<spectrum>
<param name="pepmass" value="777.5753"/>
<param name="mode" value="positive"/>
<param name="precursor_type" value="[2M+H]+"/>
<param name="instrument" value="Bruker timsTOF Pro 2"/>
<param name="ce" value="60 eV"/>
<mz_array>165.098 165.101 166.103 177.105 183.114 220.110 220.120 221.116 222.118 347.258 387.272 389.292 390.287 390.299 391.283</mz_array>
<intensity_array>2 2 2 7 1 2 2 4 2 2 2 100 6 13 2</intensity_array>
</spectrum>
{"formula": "C22H36N4O2", "fragments": "389.292 C22H37N4O2+", "rdbe": "7", "smiles": "CC1CC(CCNC(=O)NCc2ccc(N3CCOCC3)nc2)CC(C)(C)C1", "name": "1-{[6-(morpholin-4-yl)pyridin-3-yl]methyl}-3-[2-(3,3,5-trimethylcyclohexyl)ethyl]urea"}
